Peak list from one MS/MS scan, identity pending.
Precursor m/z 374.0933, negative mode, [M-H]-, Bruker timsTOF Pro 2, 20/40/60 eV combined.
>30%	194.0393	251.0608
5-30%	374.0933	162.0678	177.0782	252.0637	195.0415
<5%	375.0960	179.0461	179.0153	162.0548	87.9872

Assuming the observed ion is [M-H]-, M is 374.0933 + 1.0073 = 375.1006 Da.
Formula: C16H17N5O4S, +1.2 ppm, RDBE 11 (one of 124 candidates at 10 ppm).
Working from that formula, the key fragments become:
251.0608 C10H11N4O2S-, loss of C6H5NO2
194.0393 C8H8N3OS-, loss of C8H8N2O3
179.0461 C8H7N2O3-, loss of C8H9N3OS
162.0678 C8H8N3O-, loss of C8H8N2O3S
Our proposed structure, C(Sc1nnc(-c2ccoc2C)n1C)C(=O)NC(=O)NCc1ccco1, matches the formula C16H17N5O4S.
